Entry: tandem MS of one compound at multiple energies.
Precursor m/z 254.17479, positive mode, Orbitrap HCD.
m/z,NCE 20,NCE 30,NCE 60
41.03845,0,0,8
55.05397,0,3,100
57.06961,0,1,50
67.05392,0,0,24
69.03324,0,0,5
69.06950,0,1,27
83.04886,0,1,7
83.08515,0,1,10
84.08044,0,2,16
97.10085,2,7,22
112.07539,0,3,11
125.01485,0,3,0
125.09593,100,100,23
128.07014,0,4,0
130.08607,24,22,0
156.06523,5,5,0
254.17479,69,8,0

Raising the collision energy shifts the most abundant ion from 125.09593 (C8H13O+) to 55.05397 (C4H7+).
Which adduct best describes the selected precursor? [M+H]+. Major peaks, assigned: 130.08607 C6H12NO2+, 125.09593 C8H13O+, 112.07539 C6H10NO+, 97.10085 C7H13+, 84.08044 C5H10N+, 83.08515 C6H11+, 69.06950 C5H9+, 67.05392 C5H7+. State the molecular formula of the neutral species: C14H23NO3. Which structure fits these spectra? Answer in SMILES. CC1(C)C(C(=O)N2CCC(C(=O)O)CC2)C1(C)C.
